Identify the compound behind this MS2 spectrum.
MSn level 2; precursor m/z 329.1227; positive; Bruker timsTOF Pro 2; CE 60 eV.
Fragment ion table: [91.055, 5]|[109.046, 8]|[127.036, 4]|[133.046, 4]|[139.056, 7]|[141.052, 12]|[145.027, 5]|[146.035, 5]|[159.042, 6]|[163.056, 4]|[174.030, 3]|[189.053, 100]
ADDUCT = [M+H]+
NEUTRAL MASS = 328.1147
PRECURSOR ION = C14H16F3N4O2+
FRAGMENTS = 189.053 C9H8F3O+; 159.042 C8H6F3+; 145.027 C7H4F3+
FORMULA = C14H15F3N4O2
RDBE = 8
GROUPS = amide, methoxy, benzene ring, trifluoromethyl
SMILES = COc1ccc(CNC(=O)C(C)n2cncn2)c(C(F)(F)F)c1
